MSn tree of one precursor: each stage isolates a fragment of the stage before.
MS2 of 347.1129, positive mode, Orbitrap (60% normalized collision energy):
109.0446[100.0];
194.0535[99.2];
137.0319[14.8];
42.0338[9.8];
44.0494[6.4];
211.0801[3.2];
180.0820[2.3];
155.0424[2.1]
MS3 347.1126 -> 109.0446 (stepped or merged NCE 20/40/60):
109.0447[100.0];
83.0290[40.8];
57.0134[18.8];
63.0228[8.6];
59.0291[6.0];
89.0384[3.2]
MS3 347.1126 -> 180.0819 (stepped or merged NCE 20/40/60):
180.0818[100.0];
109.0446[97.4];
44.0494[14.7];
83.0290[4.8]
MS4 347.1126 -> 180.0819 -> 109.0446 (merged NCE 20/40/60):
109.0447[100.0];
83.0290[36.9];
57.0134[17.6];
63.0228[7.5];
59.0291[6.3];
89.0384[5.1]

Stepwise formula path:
C14H15F4N4O2+ -(C7H9F3N4O2)-> C7H6F+
C14H15F4N4O2+ -(C4H4F3N3O)-> C10H11FNO+ -(C3H5NO)-> C7H6F+
1. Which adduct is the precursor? [M+H]+
2. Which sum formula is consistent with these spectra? C14H14F4N4O2
3. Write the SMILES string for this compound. Cn1c(C(F)(F)F)nn(CCNC(=O)Cc2ccc(F)cc2)c1=O
